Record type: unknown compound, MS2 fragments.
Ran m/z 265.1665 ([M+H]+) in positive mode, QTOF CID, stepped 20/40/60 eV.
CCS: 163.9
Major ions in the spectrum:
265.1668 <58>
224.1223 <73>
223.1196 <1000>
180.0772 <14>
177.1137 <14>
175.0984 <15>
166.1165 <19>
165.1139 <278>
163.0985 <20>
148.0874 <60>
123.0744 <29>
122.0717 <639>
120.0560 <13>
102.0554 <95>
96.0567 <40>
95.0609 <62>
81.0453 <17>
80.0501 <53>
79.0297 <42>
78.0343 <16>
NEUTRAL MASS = 264.1586
NEUTRAL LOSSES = C3H6 (propene) to 223.1196
FORMULA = C13H20N4O2
GROUPS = amide; aniline nitrogen; piperazine; pyrimidine
SMILES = CC(C)OCC(=O)N1CCN(c2ncccn2)CC1
